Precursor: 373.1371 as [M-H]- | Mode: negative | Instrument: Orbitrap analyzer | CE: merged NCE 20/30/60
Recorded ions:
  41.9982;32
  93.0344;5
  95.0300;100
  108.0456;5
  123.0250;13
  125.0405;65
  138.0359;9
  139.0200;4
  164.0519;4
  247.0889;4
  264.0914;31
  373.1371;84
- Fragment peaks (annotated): 125.0405 C7H6FO-, 95.0300 C6H4F-, 41.9982 CNO-
- What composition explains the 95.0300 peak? C6H4F-
- Assigned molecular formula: C20H20F2N2O3
- Which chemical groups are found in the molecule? amide, benzene ring, piperidine, aryl fluoride
- In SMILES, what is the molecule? O=C(NOCc1ccc(F)cc1)C1CCCN(C(=O)c2ccc(F)cc2)C1
